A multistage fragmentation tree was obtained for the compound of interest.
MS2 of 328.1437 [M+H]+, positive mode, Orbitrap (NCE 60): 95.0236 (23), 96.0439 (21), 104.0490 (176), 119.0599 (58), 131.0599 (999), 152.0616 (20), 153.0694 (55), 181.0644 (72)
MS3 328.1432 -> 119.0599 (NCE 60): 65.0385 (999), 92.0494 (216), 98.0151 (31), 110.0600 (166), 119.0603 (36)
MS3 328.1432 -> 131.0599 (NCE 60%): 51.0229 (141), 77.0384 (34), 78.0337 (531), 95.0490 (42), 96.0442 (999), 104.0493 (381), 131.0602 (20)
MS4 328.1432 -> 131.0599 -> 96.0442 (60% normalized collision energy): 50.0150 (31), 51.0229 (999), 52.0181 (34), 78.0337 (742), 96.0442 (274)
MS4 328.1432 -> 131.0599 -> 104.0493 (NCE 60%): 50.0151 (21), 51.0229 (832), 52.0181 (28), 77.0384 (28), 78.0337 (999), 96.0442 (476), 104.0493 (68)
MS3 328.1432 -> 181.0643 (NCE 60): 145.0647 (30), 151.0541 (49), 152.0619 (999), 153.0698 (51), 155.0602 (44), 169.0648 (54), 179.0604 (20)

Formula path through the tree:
C21H18N3O+ -(C14H11NO)-> C7H7N2+
C21H18N3O+ -(C13H11NO)-> C8H7N2+ -(CHN)-> C7H6N+
C21H18N3O+ -(C8H9N3)-> C13H9O+
FORMULA: C21H17N3O
SMILES: O=C(NCc1cnn2ccccc12)c1ccc(-c2ccccc2)cc1
